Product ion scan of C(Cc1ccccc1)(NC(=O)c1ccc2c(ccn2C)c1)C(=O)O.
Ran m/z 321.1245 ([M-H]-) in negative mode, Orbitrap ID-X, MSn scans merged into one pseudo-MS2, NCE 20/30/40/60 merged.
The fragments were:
+++, above 30% of base peak: 41.998 [CNO-]	91.054 [C7H7-]	173.071 [C10H9N2O-]	321.123 [C19H17N2O3-]
++, 5-30%: 103.055 [C8H7-]	147.044 [C9H7O2-]	277.133 [C18H17N2O-]
+, below 5%: 44.998 [CHO2-]
